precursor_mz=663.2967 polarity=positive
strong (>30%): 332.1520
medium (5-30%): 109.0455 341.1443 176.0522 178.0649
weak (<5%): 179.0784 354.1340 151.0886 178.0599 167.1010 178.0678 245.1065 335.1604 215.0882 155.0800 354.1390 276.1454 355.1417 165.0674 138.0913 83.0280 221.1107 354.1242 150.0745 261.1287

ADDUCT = [2M+H]+
FORMULA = C16H18FN5O2
PRECURSOR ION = C32H37F2N10O4+
SMILES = O=C(c1cn(Cc2cccc(F)c2)nn1)N1CCOC2CNCC21
INSTRUMENT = Bruker timsTOF Pro 2
COLLISION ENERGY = 20/40/60 eV combined
CCS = 244.1
